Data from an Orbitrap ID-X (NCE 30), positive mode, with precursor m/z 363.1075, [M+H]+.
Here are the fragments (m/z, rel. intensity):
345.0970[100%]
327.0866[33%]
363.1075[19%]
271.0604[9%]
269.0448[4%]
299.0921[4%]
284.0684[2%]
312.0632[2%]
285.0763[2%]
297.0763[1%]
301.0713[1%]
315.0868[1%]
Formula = C18H18O8
Smiles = COc1cc(O)c(C(CO)C(O)CO)c2oc3cccc(O)c3c(=O)c12
Name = Secosterigmatocystin
Reported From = Bipolaris sorokiniana, Aspergillus nidulans
